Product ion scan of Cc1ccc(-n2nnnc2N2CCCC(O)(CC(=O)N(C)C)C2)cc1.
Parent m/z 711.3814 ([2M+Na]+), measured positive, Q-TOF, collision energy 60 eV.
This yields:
[
151.061 28
162.053 20
164.069 100
207.111 24
252.111 25
324.169 15
367.186 23
]
